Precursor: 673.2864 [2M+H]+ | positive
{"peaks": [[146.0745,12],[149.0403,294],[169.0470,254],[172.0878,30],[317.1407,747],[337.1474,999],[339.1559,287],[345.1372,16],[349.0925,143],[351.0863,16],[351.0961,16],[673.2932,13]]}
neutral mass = 336.1398
formula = C16H18F2N4O2
rdbe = 9
smiles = CC(F)(F)c1ccc(C(=O)N2CCCC(c3nc(=O)[nH][nH]3)C2)cc1
instrument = Bruker timsTOF Pro 2
collision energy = stepped 20/40/60 eV
ccs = 242.8
